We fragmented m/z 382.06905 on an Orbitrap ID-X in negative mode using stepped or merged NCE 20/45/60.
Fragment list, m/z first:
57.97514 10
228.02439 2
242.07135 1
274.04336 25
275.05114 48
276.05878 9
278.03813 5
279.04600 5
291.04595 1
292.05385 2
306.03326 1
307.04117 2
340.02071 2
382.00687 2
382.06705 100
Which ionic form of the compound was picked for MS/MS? [M-H]-. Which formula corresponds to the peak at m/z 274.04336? C16H8N3S-. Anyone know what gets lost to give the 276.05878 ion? C3H6O2S. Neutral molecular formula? C19H17N3O2S2. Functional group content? aniline nitrogen; benzene ring; pyridine; thiazole. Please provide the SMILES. C(C)(C)S(=O)(=O)c1ccc2nccc(Nc3ccc4scnc4c3)c2c1.
